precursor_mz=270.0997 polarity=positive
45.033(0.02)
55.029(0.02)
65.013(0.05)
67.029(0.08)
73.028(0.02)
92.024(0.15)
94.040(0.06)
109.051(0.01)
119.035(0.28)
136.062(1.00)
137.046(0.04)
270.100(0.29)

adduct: [M+H]+
formula: C10H12FN5O3
smiles: Nc1ncnc2c1ncn2C1OC(CO)C(O)C1F
instrument: Orbitrap ID-X, MSn scans merged into one pseudo-MS2
collision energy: NCE 20/30/40/60 merged
